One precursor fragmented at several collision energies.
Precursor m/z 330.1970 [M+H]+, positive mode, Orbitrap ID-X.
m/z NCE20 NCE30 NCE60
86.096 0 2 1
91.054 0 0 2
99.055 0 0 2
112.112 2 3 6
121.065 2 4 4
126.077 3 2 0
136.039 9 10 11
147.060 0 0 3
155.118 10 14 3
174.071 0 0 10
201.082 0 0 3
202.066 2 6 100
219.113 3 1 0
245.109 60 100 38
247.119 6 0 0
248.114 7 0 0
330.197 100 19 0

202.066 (C12H9FNO+) becomes the base peak at high energy, while 330.197 (C19H25FN3O+) holds that role at low energy.
fragments: 245.109 C14H14FN2O+, 202.066 C12H9FNO+, 174.071 C11H9FN+, 155.118 C8H15N2O+
formula: C19H24FN3O
smiles: Cn1cc(-c2ccc(F)cc2)cc1C(=O)NCCN1CCCCC1
name: 4-(4-FLUOROPHENYL)-1-METHYL-N-[2-(PIPERIDIN-1-YL)ETHYL]-1H-PYRROLE-2-CARBOXAMIDE
